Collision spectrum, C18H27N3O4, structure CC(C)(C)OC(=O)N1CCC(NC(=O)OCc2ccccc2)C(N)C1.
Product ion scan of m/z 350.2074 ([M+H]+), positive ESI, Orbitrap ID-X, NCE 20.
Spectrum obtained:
91.0539,37% C7H7+
206.1651,3% C12H20N3+
250.1549,31% C13H20N3O2+
294.1451,100% C14H20N3O4+
350.2048,3%
